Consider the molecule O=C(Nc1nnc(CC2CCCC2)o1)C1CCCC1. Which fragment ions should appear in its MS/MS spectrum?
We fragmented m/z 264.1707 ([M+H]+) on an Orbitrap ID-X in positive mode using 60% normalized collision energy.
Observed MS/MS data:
+++ (over 30%): m/z 69.070	67.054
++ (5 to 30%): m/z 151.087	55.054	41.039	168.113	43.029	81.070	83.085
+ (up to 5%): m/z 93.070	57.045
